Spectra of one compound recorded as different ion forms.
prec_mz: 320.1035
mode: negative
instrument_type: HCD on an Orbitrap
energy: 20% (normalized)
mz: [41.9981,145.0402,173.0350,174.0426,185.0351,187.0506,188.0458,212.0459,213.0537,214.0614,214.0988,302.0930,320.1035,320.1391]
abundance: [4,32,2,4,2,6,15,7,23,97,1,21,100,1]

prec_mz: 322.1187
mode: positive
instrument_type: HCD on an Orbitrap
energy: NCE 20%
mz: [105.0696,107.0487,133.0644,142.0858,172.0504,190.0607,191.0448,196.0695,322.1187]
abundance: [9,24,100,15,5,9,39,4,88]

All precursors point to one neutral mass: 321.1108 from 320.1035 as [M-H]-; 321.1114 from 322.1187 as [M+H]+.
formula: C18H15N3O3
fragments: from the [M+H]+ precursor, 190.0607 C9H8N3O2+; 172.0504 C9H6N3O+; 133.0644 C9H9O+; 107.0487 C7H7O+; 105.0696 C8H9+
smiles: O=C(NC1COc2ccccc2C1)c1n[nH]c(=O)c2ccccc12
